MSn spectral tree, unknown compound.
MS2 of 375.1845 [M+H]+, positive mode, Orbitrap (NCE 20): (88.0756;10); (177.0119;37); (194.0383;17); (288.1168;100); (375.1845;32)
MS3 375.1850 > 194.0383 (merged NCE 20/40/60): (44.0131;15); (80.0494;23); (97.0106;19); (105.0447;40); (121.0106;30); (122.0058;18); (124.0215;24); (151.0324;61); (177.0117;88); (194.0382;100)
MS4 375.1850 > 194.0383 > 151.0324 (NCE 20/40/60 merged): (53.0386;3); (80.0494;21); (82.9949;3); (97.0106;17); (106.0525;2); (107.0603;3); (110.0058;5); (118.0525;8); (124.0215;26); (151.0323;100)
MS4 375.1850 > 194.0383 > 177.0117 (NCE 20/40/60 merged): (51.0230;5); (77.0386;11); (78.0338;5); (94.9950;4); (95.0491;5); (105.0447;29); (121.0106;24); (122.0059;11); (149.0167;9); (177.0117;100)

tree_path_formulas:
C19H27N4O2S+ -(C11H19NO)-> C8H8N3OS+ -(CHNO)-> C7H7N2S+
C19H27N4O2S+ -(C11H19NO)-> C8H8N3OS+ -(H3N)-> C8H5N2OS+
Best-fit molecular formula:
C19H26N4O2S
SMILES:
CC(NC(=O)c1ccc(-c2ccn[nH]2)s1)C1(N2CCOCC2)CCCC1
